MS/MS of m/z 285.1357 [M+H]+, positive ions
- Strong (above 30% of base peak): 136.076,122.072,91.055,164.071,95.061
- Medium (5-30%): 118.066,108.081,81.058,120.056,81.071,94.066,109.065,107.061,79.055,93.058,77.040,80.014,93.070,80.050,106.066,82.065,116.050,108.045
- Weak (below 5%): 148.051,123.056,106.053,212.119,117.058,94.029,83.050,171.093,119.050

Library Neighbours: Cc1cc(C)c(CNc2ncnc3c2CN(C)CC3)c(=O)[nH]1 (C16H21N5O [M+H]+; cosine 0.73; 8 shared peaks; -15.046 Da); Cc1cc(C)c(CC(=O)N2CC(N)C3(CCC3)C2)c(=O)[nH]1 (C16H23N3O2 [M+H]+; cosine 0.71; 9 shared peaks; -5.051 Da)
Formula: C15H16N4O2
Smiles: Cn1ccc(-c2noc(-c3noc4c3CCCCC4)n2)c1
Instrument: Bruker timsTOF Pro 2
Collision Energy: 40 eV
Ccs: 167.1
